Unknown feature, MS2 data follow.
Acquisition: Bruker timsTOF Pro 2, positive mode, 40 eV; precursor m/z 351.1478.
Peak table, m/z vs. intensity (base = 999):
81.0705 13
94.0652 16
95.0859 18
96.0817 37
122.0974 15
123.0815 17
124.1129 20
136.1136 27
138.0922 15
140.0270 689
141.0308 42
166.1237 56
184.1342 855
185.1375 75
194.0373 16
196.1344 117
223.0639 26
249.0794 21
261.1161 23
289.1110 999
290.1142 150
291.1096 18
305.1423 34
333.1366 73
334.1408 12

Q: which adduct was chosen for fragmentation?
[M+H]+
Give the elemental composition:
C18H23ClN2O3
Suggested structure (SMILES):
O=C(O)CCC1CCCN(C2CCN(c3ccccc3Cl)C2=O)C1
